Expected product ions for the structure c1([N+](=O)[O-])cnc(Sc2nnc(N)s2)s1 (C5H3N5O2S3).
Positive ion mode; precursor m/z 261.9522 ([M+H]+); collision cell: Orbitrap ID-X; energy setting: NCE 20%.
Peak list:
{43.0291, 0.309}
{59.9902, 0.058}
{84.9980, 0.049} "C3H3NS+"
{97.9932, 0.104} "C3H2N2S+"
{99.9851, 0.025}
{102.9543, 0.030}
{116.9700, 0.057} "C3H3NS2+"
{129.9653, 0.085} "C3H2N2S2+"
{132.9763, 0.064} "C2H3N3S2+"
{140.0150, 0.028}
{171.9871, 0.365}
{186.0079, 1.000}
{219.9303, 0.028}
{261.9520, 0.833} "C5H4N5O2S3+"
